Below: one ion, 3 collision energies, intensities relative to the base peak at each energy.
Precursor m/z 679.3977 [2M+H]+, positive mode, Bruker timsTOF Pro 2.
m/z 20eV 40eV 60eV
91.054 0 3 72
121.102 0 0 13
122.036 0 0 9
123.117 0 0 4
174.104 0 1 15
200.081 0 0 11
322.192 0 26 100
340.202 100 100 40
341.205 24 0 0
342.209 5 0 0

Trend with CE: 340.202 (C20H26N3O2+) dominant early, 322.192 (C20H24N3O+) dominant late.
Top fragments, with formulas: 340.202 C20H26N3O2+, 322.192 C20H24N3O+, 200.081 C11H10N3O+, 174.104 C10H12N3+, 121.102 C9H13+, 91.054 C7H7+
Neutral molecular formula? C20H25N3O2
Best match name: N-(1-benzyl-1H-pyrazol-4-yl)-7-hydroxybicyclo[3.3.1]nonane-3-carboxamide
Assigned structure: O=C(Nc1cnn(Cc2ccccc2)c1)C1CC2CC(O)CC(C2)C1
